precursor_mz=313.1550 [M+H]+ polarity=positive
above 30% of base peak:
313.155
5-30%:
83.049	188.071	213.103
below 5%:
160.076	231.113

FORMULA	C18H20N2O3
SMILES	Cc1cc(C(=O)N2CCOCC23CCOC3)nc2ccccc12
INSTRUMENT	Orbitrap ID-X
COLLISION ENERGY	NCE 15
